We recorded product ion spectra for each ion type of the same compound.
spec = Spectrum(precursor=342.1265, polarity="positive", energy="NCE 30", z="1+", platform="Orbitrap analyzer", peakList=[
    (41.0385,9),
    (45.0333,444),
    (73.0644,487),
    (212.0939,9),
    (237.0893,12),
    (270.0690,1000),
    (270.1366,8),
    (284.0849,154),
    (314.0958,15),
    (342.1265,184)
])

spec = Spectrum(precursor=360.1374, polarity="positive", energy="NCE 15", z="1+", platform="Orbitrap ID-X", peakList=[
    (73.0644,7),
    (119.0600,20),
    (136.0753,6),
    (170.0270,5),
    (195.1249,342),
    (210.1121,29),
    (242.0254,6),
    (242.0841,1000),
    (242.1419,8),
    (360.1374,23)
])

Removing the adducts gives 359.1298 from 342.1265 as [M+H-H2O]+, 359.1301 from 360.1374 as [M+H]+.
Suggest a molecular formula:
C18H21N3O3S
Major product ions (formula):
from the [M+H]+ precursor, 242.0841 C11H16NO3S+; 195.1249 C11H17NO2+
Write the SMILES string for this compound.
n1c([S+]([O-])Cc2nccc(OCCCOC)c2C)[nH]c2ccccc12
Q: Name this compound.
Rabeprazole
